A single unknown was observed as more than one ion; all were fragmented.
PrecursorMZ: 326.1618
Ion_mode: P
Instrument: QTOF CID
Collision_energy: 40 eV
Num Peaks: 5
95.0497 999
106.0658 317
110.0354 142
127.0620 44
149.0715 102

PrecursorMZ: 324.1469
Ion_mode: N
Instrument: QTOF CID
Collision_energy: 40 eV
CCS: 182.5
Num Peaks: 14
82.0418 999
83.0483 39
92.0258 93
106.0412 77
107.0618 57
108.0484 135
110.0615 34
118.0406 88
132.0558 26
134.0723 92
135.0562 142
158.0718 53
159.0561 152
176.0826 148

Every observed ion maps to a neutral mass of 325.1545 from 326.1618 as [M+H]+, 325.1542 from 324.1469 as [M-H]-.
From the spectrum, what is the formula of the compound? C17H19N5O2
Base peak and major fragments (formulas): from the [M-H]- precursor, 176.0826 C9H10N3O-, 159.0561 C9H7N2O-, 135.0562 C7H7N2O-, 92.0258 C4H2N3-, 82.0418 C3H4N3-
What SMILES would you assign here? c1cc(NC(=O)NC(C)c2cccnc2)n(Cc2ccc(C)o2)n1
